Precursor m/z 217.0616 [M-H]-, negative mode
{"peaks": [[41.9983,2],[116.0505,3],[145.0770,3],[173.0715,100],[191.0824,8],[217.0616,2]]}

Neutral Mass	218.0691
Formula	C11H10N2O3
Fragments	173.0715 C10H9N2O-
Smiles	Cc1cccc2c(=O)n(CC(=O)O)cnc12
Instrument	Orbitrap ID-X
Collision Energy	20% (normalized)
